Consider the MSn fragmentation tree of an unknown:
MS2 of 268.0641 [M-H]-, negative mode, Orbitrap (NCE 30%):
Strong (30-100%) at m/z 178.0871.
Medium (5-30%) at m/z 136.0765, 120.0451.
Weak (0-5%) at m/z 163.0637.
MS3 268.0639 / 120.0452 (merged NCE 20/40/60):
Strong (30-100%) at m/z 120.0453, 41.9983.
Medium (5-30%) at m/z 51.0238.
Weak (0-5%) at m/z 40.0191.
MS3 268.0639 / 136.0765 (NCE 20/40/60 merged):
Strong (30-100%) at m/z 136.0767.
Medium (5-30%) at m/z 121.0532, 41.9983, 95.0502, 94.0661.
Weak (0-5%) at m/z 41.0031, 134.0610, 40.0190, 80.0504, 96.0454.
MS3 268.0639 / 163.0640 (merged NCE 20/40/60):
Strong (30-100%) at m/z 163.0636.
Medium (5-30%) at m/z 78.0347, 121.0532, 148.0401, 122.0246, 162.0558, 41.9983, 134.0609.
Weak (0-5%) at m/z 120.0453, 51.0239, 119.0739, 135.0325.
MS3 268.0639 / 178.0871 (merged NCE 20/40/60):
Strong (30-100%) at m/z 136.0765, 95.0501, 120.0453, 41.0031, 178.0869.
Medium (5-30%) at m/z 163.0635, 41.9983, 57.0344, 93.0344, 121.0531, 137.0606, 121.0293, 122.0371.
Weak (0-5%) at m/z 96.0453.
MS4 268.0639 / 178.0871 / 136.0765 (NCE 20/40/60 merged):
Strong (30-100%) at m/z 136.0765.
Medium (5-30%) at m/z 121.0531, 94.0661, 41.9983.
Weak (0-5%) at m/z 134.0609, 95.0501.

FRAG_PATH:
C12H14NO4S-, minus C5H8O3S gives C7H6NO-
C12H14NO4S-, minus C4H4O3S gives C8H10NO-
C12H14NO4S-, minus C3H5O2S gives C9H9NO2-
C12H14NO4S-, minus C2H2O2S gives C10H12NO2-, minus C2H2O gives C8H10NO-
1. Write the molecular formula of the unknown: C12H15NO4S
2. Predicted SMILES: Cc1cc(C(=O)NC2(C(=O)O)CCSC2)c(C)o1
